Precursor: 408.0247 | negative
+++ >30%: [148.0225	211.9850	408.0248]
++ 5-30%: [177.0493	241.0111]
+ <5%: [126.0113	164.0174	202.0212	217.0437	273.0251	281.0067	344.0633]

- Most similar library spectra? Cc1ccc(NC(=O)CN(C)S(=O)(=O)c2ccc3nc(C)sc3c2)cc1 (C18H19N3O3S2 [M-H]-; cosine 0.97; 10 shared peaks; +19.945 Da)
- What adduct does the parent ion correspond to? [M-H]-
- Monoisotopic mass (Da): 409.0322
- Formula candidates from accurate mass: C17H16ClN3O3S2 (-0.5 ppm), C11H13Cl2N7O6 (+3.8 ppm), C10H9F6N5O4S (+9.9 ppm); 246 CHNOPSFCl formulas within 10 ppm
- State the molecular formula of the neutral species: C17H16ClN3O3S2
- Formula, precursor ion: C17H15ClN3O3S2-
- Formula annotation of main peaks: 281.0067 C11H9N2O3S2-; 241.0111 C9H9N2O2S2-; 211.9850 C8H6NO2S2-; 148.0225 C8H6NS-; 126.0113 C6H5ClN-
- Groups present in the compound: amide; sulfonamide; benzene ring; thiazole; aryl chloride
- Structure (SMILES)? Cc1nc2ccc(S(=O)(=O)N(C)CC(=O)Nc3cccc(Cl)c3)cc2s1
- Instrument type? Bruker timsTOF Pro 2
- CE: 20/40/60 eV combined
- CCS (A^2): 197.5
